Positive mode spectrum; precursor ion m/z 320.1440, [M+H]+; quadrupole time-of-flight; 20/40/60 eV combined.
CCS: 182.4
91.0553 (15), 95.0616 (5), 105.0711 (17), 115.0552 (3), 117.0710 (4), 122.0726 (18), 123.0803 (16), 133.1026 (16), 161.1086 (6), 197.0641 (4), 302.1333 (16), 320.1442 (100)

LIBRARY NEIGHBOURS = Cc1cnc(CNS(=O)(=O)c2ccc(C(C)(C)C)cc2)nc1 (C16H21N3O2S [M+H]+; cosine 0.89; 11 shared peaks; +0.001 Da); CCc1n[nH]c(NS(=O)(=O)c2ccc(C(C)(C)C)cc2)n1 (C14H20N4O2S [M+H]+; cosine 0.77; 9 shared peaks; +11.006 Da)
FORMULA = C16H21N3O2S
FRAGMENTS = 302.1333 C16H20N3OS+; 133.1026 C10H13+; 122.0726 C6H8N3+; 117.0710 C9H9+; 95.0616 C5H7N2+
GROUPS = sulfonamide, benzene ring, pyrimidine
SMILES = Cc1ccnc(CNS(=O)(=O)c2ccc(C(C)(C)C)cc2)n1
NAME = 4-tert-butyl-N-[(4-methylpyrimidin-2-yl)methyl]benzene-1-sulfonamide
